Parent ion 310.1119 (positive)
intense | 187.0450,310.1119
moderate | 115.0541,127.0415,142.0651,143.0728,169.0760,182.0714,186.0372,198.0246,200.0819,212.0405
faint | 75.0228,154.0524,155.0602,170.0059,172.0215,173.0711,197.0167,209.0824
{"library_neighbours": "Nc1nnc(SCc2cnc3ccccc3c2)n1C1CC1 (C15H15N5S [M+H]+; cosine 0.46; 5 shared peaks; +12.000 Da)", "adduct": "[M+H]+", "candidate_formulas": "C16H15N5S (-0.6 ppm), C10H14F3N5O3 (-0.8 ppm), C10H17ClF5N3 (+4.9 ppm); 21 CHNOPSFCl formulas within 5 ppm", "formula": "C16H15N5S", "smiles": "Cc1cc(-c2nn3c(C(C)C)nnc3s2)c2ccccc2n1", "instrument": "Orbitrap ID-X, MSn scans merged into one pseudo-MS2", "collision_energy": "merged NCE 20/40/45/60"}
